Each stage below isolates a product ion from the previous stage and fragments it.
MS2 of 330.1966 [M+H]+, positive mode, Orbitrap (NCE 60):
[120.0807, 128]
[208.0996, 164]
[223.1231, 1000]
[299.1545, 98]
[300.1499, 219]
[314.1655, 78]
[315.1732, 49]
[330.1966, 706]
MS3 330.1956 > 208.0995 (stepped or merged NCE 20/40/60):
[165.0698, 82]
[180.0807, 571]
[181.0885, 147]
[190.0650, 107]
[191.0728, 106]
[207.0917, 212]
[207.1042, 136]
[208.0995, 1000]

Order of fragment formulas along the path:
C22H24N3+ -(C8H12N)-> C14H12N2+
Question: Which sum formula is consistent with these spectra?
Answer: C22H23N3
Question: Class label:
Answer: Benzene and substituted derivatives
Question: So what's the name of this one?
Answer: new fuchsin free base
Question: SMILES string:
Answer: CC1=CC(=C(c2ccc(N)c(C)c2)c2ccc(N)c(C)c2)C=CC1=N
